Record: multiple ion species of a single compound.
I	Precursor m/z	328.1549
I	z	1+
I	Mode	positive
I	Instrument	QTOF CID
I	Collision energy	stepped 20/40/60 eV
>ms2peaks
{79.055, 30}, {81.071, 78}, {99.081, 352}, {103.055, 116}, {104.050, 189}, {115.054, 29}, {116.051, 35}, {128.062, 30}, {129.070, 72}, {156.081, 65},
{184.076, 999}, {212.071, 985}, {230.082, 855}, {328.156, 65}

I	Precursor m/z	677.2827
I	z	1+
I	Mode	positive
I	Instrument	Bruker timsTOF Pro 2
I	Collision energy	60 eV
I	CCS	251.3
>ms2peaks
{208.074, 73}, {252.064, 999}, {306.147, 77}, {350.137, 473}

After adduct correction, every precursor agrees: 327.1476 from 328.1549 as [M+H]+; 327.1467 from 677.2827 as [2M+Na]+.
- Elemental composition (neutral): C19H21NO4
- Key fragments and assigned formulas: from the [M+H]+ precursor, 230.082 C13H12NO3+; 212.071 C13H10NO2+; 184.076 C12H10NO+; 99.081 C6H11O+; 81.071 C6H9+
- Which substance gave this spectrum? 1-(oxolan-3-yl)ethyl 5-cyclopropyl-2-phenyl-1,3-oxazole-4-carboxylate
- Translate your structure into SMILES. CC(OC(=O)c1nc(-c2ccccc2)oc1C1CC1)C1CCOC1
